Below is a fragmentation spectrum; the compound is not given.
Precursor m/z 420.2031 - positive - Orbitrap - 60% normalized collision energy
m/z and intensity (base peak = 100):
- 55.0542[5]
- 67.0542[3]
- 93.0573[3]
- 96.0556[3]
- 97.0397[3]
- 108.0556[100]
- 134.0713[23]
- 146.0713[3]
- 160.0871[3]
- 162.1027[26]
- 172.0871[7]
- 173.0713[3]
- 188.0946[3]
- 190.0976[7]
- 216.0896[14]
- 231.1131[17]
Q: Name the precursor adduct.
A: [M+H]+
Q: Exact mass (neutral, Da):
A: 419.1957
Q: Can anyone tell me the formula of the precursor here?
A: C23H26N5O3+
Q: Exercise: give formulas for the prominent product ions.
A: 231.1131 C13H15N2O2+; 216.0896 C12H12N2O2+; 162.1027 C9H12N3+; 134.0713 C7H8N3+; 108.0556 C5H6N3+
Q: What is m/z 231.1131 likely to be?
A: C13H15N2O2+
Q: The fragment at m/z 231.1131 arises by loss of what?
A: C10H11N3O
Q: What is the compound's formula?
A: C23H25N5O3
Q: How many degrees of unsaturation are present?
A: 14
Q: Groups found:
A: amide; methoxy; aniline nitrogen; benzene ring; pyridine; piperidine
Q: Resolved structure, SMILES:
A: COc1cc(OC)cc(-c2cccc(NC(=O)C3CCN(c4cnccn4)CC3)n2)c1
